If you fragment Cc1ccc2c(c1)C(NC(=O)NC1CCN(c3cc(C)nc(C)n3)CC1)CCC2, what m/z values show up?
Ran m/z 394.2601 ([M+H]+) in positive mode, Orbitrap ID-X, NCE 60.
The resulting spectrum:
233.1399|1.00 <C12H17N4O+>,
207.1606|0.07 <C11H19N4+>,
190.1339|0.35 <C11H16N3+>,
162.1027|0.04 <C9H12N3+>,
145.1012|0.64 <C11H13+>,
143.0856|0.02 <C11H11+>,
136.0869|0.34 <C7H10N3+>,
130.0777|0.06 <C10H10+>,
117.0698|0.04 <C9H9+>,
109.0761|0.02 <C6H9N2+>,
107.0603|0.02 <C6H7N2+>,
105.0698|0.08 <C8H9+>
